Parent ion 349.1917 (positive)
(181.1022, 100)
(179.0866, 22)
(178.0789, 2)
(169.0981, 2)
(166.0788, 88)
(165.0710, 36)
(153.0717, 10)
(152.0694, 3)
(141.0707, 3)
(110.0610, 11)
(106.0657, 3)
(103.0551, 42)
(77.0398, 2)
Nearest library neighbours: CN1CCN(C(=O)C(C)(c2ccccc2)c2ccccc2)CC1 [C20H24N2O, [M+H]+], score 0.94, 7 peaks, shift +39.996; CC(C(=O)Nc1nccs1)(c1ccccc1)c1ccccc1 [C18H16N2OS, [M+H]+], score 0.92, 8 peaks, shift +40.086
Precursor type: [M+H]+
What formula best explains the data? C22H24N2O2
Determine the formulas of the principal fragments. 181.1022 C14H13+, 179.0866 C14H11+, 110.0610 C6H8NO+, 103.0551 C8H7+
Total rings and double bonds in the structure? 12
Which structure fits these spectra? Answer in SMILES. C(=O)(CCc1c(C)noc1C)NC(Cc1ccccc1)c1ccccc1
MS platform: Bruker timsTOF Pro 2
Which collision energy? 40 eV
CCS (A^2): 182.9
